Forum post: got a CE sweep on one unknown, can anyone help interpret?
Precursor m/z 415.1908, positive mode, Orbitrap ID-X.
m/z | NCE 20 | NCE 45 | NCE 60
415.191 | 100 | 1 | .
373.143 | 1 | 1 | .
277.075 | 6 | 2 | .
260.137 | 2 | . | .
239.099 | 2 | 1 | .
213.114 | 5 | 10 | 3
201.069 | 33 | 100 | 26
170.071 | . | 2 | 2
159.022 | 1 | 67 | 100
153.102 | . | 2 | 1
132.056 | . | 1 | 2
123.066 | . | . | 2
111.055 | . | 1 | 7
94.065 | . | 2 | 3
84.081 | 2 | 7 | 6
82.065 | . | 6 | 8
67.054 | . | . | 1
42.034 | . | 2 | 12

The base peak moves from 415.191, C20H27N6O2S+, at the lowest energy to 159.022, C5H7N2O2S+, at the highest.
adduct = [M+H]+
fragments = 201.069 C8H13N2O2S+, 159.022 C5H7N2O2S+, 42.034 C2H4N+
formula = C20H26N6O2S
smiles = Cc1nn(C(C)C)c(C)c1S(=O)(=O)N1CCC2CN(c3ccc(C#N)cn3)CC21
